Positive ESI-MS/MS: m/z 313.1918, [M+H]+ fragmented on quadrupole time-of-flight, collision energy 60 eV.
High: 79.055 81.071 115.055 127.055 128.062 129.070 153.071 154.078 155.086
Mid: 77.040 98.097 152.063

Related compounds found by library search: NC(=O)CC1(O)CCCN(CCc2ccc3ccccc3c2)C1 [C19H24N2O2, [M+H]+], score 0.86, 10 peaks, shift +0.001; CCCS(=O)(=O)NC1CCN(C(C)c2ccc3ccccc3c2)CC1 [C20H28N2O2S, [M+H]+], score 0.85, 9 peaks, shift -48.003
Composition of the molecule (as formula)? C19H24N2O2
What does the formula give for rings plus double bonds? 9
Any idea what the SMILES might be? O=C(NCCc1cccc2ccccc12)NCC1CCCC1O
